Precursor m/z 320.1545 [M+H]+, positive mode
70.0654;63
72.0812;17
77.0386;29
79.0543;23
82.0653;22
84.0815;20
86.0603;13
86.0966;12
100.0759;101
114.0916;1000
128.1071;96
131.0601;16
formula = C15H21N5OS
smiles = Cc1cccc(-n2nnnc2SCCN2CCOCC2C)c1
instrument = Bruker timsTOF Pro 2
collision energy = 60 eV
ccs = 175.5
